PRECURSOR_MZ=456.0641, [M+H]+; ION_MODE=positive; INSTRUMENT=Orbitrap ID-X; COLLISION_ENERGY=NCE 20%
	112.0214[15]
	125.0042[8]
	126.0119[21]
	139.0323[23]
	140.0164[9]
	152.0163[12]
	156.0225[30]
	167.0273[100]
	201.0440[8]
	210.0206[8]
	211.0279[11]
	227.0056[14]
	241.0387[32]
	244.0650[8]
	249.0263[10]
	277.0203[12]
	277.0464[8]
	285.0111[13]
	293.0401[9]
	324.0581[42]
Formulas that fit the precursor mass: C12H22FNO12S2 (+0.2 ppm), C16H17N5O7S2 (-0.3 ppm), C12H20ClF2N3O9S (-1.9 ppm), C10H19ClF5N3O7S (+3.5 ppm), C16H20ClF2N3O4S2 (+3.6 ppm); 175 CHNOPSFCl formulas within 5 ppm. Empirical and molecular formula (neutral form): C16H17N5O7S2. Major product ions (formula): 324.0581 C12H14N5O2S2+, 285.0111 C9H9N4O3S2+, 241.0387 C8H9N4O3S+, 227.0056 C7H7N4OS2+, 167.0273 C7H7N2OS+, 156.0225 C5H6N3OS+, 126.0119 C4H4N3S+, 112.0214 C5H6NS+. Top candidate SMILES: C(C)(=O)OCC1=C(C(=O)O)N2C(=O)C(NC(=O)C(=NOC)c3csc(N)n3)C2SC1. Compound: cefotaxime. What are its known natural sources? Melodinus khasianus, Melodinus cochinchinensis.
